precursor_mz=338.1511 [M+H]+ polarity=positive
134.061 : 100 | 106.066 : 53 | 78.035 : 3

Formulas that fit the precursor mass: C18H24ClNO3 (-1.9 ppm), C12H24F4NO3P (+2.5 ppm), C19H19N3O3 (+3.5 ppm), C11H20F5N3O3 (+4.0 ppm), C16H23ClF3NO (+5.3 ppm); 48 CHNOPSFCl formulas within 10 ppm. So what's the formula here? C19H19N3O3. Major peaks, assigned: 134.061 C8H8NO+, 106.066 C7H8N+, 78.035 C5H4N+. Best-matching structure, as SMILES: O=C(CCc1ccccn1)NC(Cc1c[nH]c2ccccc12)C(=O)O. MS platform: Bruker timsTOF Pro 2. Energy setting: 40 eV.
